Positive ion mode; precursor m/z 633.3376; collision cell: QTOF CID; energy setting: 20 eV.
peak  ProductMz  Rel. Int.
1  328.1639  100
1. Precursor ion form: [2M+Na]+
2. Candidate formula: C16H23N3O3
3. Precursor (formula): C32H46N6NaO6+
4. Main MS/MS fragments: 328.1639 C16H23N3NaO3+
